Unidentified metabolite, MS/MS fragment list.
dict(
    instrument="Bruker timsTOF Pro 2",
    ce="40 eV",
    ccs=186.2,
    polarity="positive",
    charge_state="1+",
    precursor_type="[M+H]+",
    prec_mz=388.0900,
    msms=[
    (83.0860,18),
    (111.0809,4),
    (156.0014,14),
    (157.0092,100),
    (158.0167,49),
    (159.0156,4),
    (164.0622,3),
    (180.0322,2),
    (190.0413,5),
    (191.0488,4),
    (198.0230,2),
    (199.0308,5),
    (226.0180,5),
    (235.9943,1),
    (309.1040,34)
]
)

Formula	C16H19ClFN3O3S
Smiles	CS(=O)(=O)N(Cc1noc(C2CCCCC2)n1)c1ccc(Cl)cc1F
